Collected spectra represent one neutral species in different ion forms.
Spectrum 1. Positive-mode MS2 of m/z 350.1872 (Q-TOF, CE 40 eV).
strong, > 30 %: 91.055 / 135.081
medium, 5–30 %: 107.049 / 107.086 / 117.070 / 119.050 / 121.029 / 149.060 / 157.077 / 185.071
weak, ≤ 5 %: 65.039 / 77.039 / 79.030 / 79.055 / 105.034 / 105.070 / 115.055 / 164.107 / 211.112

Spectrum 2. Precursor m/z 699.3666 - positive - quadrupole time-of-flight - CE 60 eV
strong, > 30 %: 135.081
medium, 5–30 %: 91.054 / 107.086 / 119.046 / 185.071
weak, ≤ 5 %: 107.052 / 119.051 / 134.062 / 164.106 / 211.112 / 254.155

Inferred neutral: 349.1799 from 350.1872 as [M+H]+; 349.1797 from 699.3666 as [2M+H]+
{"formula": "C21H23N3O2", "fragments": "from the [M+H]+ precursor, 185.071 C11H9N2O+; 135.081 C9H11O+; 107.086 C8H11+; 107.049 C7H7O+; 91.055 C7H7+", "smiles": "O=C(c1ccc(Cn2cccn2)cc1)N(C)Cc1ccccc1OCC"}
